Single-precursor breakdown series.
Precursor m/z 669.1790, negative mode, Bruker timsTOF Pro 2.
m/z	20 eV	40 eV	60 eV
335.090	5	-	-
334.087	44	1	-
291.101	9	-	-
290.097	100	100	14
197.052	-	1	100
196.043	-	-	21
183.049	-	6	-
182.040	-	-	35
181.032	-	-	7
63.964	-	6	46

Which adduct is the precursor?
[2M-H]-
Determine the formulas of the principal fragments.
334.087 C15H16N3O4S-, 290.097 C14H16N3O2S-, 196.043 C9H10NO2S-, 63.964 O2S-
Candidate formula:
C15H17N3O4S
What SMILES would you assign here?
n1cccnc1CNS(=O)(=O)c1ccc(C(C)(C)C(=O)O)cc1
Title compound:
2-methyl-2-(4-{[(pyrimidin-2-yl)methyl]sulfamoyl}phenyl)propanoic acid
